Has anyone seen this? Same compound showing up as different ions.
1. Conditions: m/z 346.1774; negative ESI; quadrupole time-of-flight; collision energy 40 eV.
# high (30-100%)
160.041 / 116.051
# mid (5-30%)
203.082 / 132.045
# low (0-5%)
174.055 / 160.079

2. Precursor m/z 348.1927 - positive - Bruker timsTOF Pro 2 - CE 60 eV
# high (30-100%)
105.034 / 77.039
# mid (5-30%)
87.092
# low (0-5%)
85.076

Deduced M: 347.1847 from 346.1774 as [M-H]-; 347.1854 from 348.1927 as [M+H]+.
1. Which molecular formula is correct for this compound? C18H25N3O4
2. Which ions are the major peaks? from the [M-H]- precursor, 203.082 C11H11N2O2-; 160.041 C9H6NO2-; 132.045 C8H6NO-; 116.051 C8H6N-
3. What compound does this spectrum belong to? 2-methylpropyl 4-[2-(phenylformamido)acetyl]piperazine-1-carboxylate
4. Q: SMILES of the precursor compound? CC(C)COC(=O)N1CCN(C(=O)CNC(=O)c2ccccc2)CC1
